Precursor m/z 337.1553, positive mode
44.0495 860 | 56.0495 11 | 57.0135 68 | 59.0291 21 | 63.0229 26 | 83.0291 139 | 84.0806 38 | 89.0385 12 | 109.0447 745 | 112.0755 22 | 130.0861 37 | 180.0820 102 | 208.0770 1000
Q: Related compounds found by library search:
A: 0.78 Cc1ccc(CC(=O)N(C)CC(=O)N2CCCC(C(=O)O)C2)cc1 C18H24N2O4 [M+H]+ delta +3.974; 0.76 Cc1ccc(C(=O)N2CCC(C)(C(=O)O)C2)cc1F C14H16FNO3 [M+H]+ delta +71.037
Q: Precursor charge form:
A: [M+H]+
Q: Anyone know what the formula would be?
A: C17H21FN2O4
Q: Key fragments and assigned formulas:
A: 208.0770 C11H11FNO2+, 180.0820 C10H11FNO+, 109.0447 C7H6F+, 84.0806 C5H10N+, 44.0495 C2H6N+
Q: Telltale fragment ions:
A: 109.0447 = fluorobenzyl; 84.0806 = tetrahydropyridinium (piperidine type)
Q: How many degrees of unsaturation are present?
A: 8
Q: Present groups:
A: carboxylic acid; amide; benzene ring; piperidine; aryl fluoride
Q: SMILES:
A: c1ccc(CC(=O)N(C)CC(=O)N2CCCC(C(=O)O)C2)c(F)c1
Q: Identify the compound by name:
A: 1-{2-[2-(2-fluorophenyl)-N-methylacetamido]acetyl}piperidine-3-carboxylic acid
Q: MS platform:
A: Orbitrap ID-X, MSn scans merged into one pseudo-MS2
Q: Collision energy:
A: stepped or merged NCE 15/20/40/60
